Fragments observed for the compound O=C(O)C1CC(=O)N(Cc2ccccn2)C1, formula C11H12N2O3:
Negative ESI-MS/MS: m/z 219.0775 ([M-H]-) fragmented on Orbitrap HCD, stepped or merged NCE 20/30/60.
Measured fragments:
# MAJOR
133.0402 [C7H5N2O-],219.0769 [C11H11N2O3-]
# MODERATE
175.0870 [C10H11N2O-]
# MINOR
103.0298 [C6H3N2-],189.0659 [C10H9N2O2-]
